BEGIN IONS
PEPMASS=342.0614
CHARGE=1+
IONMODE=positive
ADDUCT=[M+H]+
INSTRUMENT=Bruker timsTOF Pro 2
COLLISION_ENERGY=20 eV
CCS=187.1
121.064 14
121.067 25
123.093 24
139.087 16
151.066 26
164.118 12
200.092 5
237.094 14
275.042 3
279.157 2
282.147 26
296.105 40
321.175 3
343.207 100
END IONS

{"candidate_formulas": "C15H13F2NO4S (+2.3 ppm), C10H14ClF2N5O2S (+4.8 ppm), C8H16ClF3N3O4P (+6.5 ppm), C10H16FN3O5S2 (+7.6 ppm), C10H12ClN9OS (-9.6 ppm); 102 CHNOPSFCl formulas within 10 ppm", "formula": "C15H13F2NO4S", "fragments": "121.064 C8H9O+", "smiles": "Cc1cc(S(=O)(=O)Nc2cccc(C(=O)O)c2C)c(F)cc1F", "name": "3-(2,4-difluoro-5-methylbenzenesulfonamido)-2-methylbenzoic acid"}
